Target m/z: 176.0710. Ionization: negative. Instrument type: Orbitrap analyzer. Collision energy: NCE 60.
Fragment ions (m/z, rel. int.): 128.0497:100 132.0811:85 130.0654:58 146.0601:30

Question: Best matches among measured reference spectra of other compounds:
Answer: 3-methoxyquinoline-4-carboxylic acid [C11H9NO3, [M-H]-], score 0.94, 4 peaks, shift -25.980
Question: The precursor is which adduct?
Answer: [M-H]-
Question: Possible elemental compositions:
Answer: C5H12ClN5 (+0.9 ppm), C10H11NO2 (-4.0 ppm)
Question: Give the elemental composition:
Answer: C10H11NO2
Question: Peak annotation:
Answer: 132.0811 C9H10N-, 130.0654 C9H8N-, 128.0497 C9H6N-
Question: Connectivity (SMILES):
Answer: O=C(O)c1ccnc2c1CCCC2
Question: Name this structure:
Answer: 5,6,7,8-Tetrahydroquinoline-4-carboxylic acid
